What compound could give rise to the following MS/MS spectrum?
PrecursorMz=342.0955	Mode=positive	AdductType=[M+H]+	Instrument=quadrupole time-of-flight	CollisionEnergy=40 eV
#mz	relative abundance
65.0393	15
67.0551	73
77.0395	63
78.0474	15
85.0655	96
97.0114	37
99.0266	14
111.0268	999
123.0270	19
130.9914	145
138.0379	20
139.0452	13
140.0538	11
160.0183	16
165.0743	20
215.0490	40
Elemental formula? C14H19N3O3S2
Elucidated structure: O=S(=O)(NCCc1ccsc1)c1cnn(C2CCOCC2)c1
